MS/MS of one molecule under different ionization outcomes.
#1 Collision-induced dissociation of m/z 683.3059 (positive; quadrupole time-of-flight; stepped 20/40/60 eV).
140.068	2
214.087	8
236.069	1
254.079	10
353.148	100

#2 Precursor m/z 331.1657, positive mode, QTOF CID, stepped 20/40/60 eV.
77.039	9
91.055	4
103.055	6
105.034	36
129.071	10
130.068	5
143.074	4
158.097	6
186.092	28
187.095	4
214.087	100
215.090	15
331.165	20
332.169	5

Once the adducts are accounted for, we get 330.1583 from 683.3059 as [2M+Na]+, 330.1584 from 331.1657 as [M+H]+.
1. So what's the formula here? C18H22N2O4
2. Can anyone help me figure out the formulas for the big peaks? from the [2M+Na]+ precursor, 353.148 C18H22N2NaO4+; 214.087 C13H12NO2+
3. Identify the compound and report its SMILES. CC(C)C(NC(=O)CCCc1ncc(-c2ccccc2)o1)C(=O)O
